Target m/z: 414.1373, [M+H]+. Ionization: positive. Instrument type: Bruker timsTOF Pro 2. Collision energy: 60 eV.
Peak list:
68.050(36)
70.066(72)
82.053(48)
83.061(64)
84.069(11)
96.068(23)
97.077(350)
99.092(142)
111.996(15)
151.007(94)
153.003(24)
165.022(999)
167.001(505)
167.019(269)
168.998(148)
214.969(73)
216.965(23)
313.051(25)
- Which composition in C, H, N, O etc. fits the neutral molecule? C17H24ClN5O3S
- Any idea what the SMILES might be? CCN(CC)C(=O)CN1CCN(S(=O)(=O)c2c[nH]c3nccc(Cl)c23)CC1
- Proposed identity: 2-[4-({4-chloro-1H-pyrrolo[2,3-b]pyridin-3-yl}sulfonyl)piperazin-1-yl]-N,N-diethylacetamide
